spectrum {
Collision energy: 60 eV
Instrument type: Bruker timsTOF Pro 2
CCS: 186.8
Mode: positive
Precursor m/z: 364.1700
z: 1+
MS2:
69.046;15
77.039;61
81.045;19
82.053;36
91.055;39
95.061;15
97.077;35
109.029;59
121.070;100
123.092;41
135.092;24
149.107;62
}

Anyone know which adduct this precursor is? [M+H]+
Which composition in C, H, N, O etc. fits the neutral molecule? C18H25N3O3S
Top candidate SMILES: CCOc1ccc(S(=O)(=O)N2CCCCC2c2nccn2CC)cc1
